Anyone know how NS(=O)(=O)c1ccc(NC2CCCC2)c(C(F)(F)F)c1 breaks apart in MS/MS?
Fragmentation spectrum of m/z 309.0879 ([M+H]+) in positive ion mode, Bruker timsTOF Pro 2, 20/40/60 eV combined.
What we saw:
241.0260 ... 100; 223.9993 ... 64; 221.0193 ... 70; 176.0324 ... 35; 160.0377 ... 62; 156.0260 ... 13; 141.0388 ... 16; 140.0314 ... 21
